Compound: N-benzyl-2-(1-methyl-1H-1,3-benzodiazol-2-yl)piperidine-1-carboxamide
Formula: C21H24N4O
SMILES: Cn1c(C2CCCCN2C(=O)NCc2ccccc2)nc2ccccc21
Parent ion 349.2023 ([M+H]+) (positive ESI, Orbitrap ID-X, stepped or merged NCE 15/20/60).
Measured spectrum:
| m/z | rel. int. | ion |
|---|---|---|
| 216.150 | 100 | C13H18N3+ |
| 133.076 | 100 | C8H9N2+ |
| 84.080 | 34 | C5H10N+ |
| 349.202 | 10 | C21H25N4O+ |
| 242.129 | 3 | C14H16N3O+ |
